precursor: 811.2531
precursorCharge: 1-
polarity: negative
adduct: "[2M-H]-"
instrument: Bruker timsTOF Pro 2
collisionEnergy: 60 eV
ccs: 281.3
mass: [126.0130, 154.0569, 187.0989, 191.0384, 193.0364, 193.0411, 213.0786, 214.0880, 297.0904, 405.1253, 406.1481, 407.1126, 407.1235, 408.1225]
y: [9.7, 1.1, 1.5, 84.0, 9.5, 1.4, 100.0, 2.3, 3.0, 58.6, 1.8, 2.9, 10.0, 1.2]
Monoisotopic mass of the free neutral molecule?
406.1309
Molecular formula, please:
C21H19ClN6O
Output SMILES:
Cc1nc(-c2ccc(C)c(NC(=O)c3cnn(-c4cccc(Cl)c4)c3C)c2)n[nH]1
Name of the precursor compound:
1-(3-chlorophenyl)-5-methyl-N-[2-methyl-5-(5-methyl-1H-1,2,4-triazol-3-yl)phenyl]-1H-pyrazole-4-carboxamide
